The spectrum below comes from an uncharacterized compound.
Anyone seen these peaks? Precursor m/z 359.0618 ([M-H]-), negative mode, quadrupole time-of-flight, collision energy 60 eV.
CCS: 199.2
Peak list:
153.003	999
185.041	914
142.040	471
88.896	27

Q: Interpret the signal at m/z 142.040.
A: C8H4N3-
Q: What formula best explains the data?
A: C16H13FN4O3S
Q: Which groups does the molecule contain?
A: amide, sulfone, benzene ring, aryl fluoride
Q: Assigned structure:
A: CS(=O)(=O)c1ccc(F)c(C(=O)Nc2cccc(-c3nnc[nH]3)c2)c1
Q: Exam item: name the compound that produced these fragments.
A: 2-fluoro-5-methanesulfonyl-N-[3-(4H-1,2,4-triazol-3-yl)phenyl]benzamide
